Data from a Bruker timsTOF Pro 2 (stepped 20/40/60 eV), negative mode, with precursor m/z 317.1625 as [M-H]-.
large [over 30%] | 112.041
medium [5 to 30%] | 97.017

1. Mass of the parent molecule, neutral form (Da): 318.1692
2. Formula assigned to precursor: C16H21N4O3-
3. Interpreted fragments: 112.041 C5H6NO2-
4. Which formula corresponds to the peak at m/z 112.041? C5H6NO2-
5. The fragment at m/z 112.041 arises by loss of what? C11H15N3O
6. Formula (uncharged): C16H22N4O3
7. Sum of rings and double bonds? 8
8. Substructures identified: amide; methoxy; pyrazole
9. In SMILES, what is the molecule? C(=O)(Nc1cc(CC2CCCCC2)n[nH]1)c1cc(COC)on1
